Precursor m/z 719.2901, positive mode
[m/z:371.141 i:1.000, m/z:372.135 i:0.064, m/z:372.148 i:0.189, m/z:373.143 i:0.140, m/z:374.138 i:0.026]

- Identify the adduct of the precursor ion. [2M+Na]+
- What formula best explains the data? C18H24N2O3S
- What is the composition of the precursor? C36H48N4NaO6S2+
- Instrument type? Bruker timsTOF Pro 2
- Which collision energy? 20 eV
- Collision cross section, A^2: 262.4
